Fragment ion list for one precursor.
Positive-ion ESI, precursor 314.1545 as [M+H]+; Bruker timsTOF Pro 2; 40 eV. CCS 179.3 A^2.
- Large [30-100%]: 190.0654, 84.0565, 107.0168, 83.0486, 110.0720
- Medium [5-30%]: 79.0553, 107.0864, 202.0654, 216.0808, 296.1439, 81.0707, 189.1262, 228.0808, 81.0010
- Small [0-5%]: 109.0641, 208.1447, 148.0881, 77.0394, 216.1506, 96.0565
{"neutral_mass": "313.1460", "precursor_ion": "C14H24N3O3S+", "fragments": "110.0720 C5H8N3+, 107.0168 C3H7O2S+, 84.0565 C3H6N3+, 83.0486 C5H7O+, 79.0553 C6H7+", "formula": "C14H23N3O3S", "rdbe": "5", "smiles": "CS(=O)(=O)CCn1ccc(NC(=O)CCC2CCCC2)n1"}
